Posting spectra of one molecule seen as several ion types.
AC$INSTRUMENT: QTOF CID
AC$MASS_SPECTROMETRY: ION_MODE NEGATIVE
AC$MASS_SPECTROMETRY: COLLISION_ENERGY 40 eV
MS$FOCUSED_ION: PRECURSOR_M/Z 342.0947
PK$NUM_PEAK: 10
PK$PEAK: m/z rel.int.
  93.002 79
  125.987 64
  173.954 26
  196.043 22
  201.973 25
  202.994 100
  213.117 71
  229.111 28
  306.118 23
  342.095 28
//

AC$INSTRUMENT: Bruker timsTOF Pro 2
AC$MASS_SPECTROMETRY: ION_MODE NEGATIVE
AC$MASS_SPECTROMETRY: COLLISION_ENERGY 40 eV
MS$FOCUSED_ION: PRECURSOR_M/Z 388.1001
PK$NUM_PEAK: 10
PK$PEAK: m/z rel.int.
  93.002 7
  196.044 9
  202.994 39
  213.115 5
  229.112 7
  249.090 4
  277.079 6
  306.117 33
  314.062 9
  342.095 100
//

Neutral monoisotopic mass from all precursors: 343.1020 from 342.0947 as [M-H]-, 343.1019 from 388.1001 as [M+HCOO]-.
1. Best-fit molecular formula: C16H22ClNO3S
2. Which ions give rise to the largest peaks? from the [M+HCOO]- precursor, 342.095 C16H21ClNO3S-, 314.062 C14H17ClNO3S-, 306.117 C16H20NO3S-, 202.994 C8H8ClO2S-, 196.044 C9H10NO2S-
3. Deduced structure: CCCC1(C(=O)NCc2cc(Cl)cc(S(=O)(=O)CC)c2)CC1
